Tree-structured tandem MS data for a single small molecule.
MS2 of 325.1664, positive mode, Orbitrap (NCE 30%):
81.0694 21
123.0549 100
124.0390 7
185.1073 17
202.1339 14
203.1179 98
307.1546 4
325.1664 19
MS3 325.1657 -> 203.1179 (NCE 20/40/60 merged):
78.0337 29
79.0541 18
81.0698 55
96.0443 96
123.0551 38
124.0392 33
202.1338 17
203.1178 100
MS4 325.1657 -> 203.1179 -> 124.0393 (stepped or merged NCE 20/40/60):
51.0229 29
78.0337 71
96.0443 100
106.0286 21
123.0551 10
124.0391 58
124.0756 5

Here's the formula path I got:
C18H21N4O2+ -(C6H6N2O)-> C12H15N2O+
Ionization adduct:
[M+H]+
Determine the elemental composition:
C18H20N4O2
Give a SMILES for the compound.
O=C(NC1CCCCC1NC(=O)c1ccccn1)c1ccccn1
